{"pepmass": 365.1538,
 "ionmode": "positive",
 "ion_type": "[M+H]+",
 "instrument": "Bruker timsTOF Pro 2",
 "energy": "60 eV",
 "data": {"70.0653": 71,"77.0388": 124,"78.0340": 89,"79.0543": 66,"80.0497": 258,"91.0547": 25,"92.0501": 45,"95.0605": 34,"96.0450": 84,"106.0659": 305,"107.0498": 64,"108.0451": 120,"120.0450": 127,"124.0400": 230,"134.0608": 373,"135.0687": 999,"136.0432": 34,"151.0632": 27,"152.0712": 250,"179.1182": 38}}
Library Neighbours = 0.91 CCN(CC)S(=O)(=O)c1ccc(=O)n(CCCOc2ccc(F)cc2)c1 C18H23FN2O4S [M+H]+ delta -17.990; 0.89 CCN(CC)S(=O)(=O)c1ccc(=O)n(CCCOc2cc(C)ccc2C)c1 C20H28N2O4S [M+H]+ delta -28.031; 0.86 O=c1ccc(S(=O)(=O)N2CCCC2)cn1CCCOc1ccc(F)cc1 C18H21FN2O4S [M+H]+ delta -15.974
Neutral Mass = 364.1457
Formula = C18H24N2O4S
Rdbe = 8
Smiles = CCN(CC)S(=O)(=O)c1ccc(=O)n(CCCOc2ccccc2)c1
